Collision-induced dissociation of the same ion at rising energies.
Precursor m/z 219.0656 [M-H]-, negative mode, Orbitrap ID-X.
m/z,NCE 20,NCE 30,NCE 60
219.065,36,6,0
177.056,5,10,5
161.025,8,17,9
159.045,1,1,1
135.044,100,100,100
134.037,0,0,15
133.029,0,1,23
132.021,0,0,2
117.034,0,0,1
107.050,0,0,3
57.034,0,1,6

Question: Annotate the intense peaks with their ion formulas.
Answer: 177.056 C10H9O3-, 135.044 C8H7O2-, 134.037 C8H6O2-, 133.029 C8H5O2-
Question: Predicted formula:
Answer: C12H12O4
Question: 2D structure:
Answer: CC(=O)C=C(O)C=Cc1ccc(O)c(O)c1
Question: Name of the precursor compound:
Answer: hispolon
Question: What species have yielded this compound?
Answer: Inonotus hispidus, Phellinus merrillii, among others
